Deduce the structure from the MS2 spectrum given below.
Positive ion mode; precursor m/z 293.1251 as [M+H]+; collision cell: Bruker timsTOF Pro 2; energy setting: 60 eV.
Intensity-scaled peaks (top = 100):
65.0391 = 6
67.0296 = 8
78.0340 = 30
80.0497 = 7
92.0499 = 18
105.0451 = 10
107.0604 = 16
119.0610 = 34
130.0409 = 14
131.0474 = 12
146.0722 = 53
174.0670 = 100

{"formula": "C13H16N4O4", "smiles": "COC(=O)C(CO)NC(=O)c1cnn2c(C)cc(C)nc12", "name": "methyl 2-({5,7-dimethylpyrazolo[1,5-a]pyrimidin-3-yl}formamido)-3-hydroxypropanoate"}
